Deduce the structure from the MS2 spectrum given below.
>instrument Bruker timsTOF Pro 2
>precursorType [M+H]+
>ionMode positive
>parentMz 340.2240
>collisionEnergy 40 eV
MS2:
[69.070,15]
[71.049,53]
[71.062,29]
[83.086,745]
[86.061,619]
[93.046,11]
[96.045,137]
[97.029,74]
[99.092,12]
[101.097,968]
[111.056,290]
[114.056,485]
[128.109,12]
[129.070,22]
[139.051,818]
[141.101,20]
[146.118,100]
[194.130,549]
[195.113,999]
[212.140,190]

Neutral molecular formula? C17H29N3O4
What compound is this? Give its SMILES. CC(C)(C(=O)O)C(C)(C)NC(=O)CCCc1nc(C(C)(C)C)no1
Name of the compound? 3-[4-(3-tert-butyl-1,2,4-oxadiazol-5-yl)butanamido]-2,2,3-trimethylbutanoic acid
